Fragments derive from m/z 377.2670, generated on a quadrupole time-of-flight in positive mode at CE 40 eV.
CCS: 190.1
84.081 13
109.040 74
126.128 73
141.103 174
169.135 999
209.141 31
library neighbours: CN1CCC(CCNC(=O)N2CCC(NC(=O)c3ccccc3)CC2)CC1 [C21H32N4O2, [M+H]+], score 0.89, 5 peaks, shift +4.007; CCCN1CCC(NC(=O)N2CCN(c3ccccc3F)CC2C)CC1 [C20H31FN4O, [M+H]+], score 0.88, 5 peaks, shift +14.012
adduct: [M+H]+
formula: C19H32N6O2
fragments: 209.141 C10H17N4O+; 169.135 C9H17N2O+; 141.103 C7H13N2O+; 126.128 C8H16N+; 109.040 C5H5N2O+
groups: amide, tertiary amine, urea, piperidine, pyrazole
smiles: CCN1CCCCC1CNC(=O)N1CCC(NC(=O)c2cnn(C)c2)CC1
